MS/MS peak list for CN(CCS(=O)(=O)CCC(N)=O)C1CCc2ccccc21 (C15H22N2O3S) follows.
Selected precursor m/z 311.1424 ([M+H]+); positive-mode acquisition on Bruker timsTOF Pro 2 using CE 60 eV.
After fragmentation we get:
117.0703, Intensität 999 <C9H9+>
115.0546, Intensität 630 <C9H7+>
91.0546, Intensität 268 <C7H7+>
124.0429, Intensität 27 <C3H10NO2S+>
Collision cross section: 168.1
